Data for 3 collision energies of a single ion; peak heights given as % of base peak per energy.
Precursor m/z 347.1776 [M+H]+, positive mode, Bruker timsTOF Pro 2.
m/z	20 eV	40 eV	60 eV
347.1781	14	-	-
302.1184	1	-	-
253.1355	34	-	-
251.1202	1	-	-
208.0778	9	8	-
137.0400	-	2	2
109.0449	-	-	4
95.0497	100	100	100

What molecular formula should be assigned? C19H23FN2O3
Annotated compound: N-[2-(dimethylamino)ethyl]-5-fluoro-N-[(5-methylfuran-2-yl)methyl]-2,3-dihydro-1-benzofuran-2-carboxamide
Report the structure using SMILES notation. Cc1ccc(CN(CCN(C)C)C(=O)C2Cc3cc(F)ccc3O2)o1
